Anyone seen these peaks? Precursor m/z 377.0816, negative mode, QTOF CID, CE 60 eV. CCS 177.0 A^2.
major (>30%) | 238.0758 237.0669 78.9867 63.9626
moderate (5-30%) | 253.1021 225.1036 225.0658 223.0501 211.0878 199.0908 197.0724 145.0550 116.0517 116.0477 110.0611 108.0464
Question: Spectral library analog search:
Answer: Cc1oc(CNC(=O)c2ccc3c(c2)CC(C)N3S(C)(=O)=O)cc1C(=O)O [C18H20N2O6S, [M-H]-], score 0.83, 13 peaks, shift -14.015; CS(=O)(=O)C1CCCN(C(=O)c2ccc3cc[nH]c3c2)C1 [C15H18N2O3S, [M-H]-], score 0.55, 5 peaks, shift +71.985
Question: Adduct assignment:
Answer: [M-H]-
Question: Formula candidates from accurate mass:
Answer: C13H14F4N6OS (+0.7 ppm), C17H18N2O6S (+0.8 ppm), C10H18F3N4O6P (-7.2 ppm); 162 CHNOPSFCl formulas within 10 ppm
Question: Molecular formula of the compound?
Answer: C17H18N2O6S
Question: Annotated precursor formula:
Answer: C17H17N2O6S-
Question: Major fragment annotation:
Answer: 237.0669 C14H9N2O2-; 225.1036 C14H13N2O-; 108.0464 C6H6NO-; 78.9867 CH3O2S-; 63.9626 O2S-
Question: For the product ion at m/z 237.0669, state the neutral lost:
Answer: C3H8O4S
Question: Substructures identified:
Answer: carboxylic acid; amide; aniline nitrogen; sulfonamide; benzene ring; furan
Question: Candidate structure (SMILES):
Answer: Cc1oc(CNC(=O)c2ccc3c(c2)CCN3S(C)(=O)=O)cc1C(=O)O
